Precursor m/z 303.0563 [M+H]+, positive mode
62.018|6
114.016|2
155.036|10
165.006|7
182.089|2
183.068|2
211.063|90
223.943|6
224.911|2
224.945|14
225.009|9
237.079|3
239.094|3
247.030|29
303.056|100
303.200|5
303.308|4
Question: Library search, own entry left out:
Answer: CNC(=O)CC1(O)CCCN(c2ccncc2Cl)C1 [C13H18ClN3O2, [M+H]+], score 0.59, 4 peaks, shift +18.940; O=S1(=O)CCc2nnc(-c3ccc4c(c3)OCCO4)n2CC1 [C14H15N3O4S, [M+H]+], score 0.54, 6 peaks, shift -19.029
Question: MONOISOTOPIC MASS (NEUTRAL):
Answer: 302.0492
Question: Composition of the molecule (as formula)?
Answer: C12H15ClN2O3S
Question: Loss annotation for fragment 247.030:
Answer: C3H4O
Question: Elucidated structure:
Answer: S1(=O)(=O)CCCN1c1cc(NC(=O)CC)ccc1Cl
Question: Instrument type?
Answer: Orbitrap ID-X
Question: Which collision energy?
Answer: NCE 20
